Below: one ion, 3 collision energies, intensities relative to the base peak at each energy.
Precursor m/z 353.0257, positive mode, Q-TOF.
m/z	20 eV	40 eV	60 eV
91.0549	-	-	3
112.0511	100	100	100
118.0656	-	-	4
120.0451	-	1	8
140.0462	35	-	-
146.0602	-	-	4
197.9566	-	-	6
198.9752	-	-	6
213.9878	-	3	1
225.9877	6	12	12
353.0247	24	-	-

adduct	[M+H]+
fragments	225.9877 C9H9BrNO+, 140.0462 C5H6N3O2+, 112.0511 C4H6N3O+
formula	C13H13BrN4O3
smiles	N1(C(=O)Cn2ncn(C)c2=O)CCOc2c(Br)cccc21
